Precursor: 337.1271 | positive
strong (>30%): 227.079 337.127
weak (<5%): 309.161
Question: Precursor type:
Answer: [M+Na]+
Question: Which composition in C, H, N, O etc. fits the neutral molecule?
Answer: C16H18N4O3
Question: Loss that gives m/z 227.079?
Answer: C5H6N2O
Question: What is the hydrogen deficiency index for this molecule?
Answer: 10
Question: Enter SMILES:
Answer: Cc1ccc(OC2CCN(C(=O)c3cccn(C)c3=O)C2)nn1
Question: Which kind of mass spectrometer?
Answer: Orbitrap ID-X, MSn scans merged into one pseudo-MS2
Question: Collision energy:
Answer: NCE 20/40/45/60 merged
